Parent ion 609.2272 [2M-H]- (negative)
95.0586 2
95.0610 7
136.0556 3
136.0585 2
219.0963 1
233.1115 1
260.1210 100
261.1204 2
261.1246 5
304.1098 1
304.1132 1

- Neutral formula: C15H16FN3O3
- Any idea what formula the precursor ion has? C30H31F2N6O6-
- Which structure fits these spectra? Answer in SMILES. CCn1cc(C(=O)NC(C(=O)O)c2ccc(F)c(C)c2)cn1
- MS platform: Bruker timsTOF Pro 2
- Energy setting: 40 eV
- CCS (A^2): 239.7
